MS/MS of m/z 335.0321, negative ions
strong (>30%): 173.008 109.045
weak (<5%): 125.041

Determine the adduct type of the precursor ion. [M-H]-
neutral_monoisotopic_mass: 336.0392
Which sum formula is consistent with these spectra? C12H11F3N2O4S
Assign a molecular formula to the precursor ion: C12H10F3N2O4S-
Detected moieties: sulfonamide, benzene ring, aryl fluoride
Proposed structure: Cc1cc(S(=O)(=O)Nc2c(OC(F)F)noc2C)ccc1F
Compound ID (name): N-[3-(difluoromethoxy)-5-methyl-1,2-oxazol-4-yl]-4-fluoro-3-methylbenzene-1-sulfonamide
MS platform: Bruker timsTOF Pro 2
CE: 40 eV
Collision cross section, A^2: 171.3
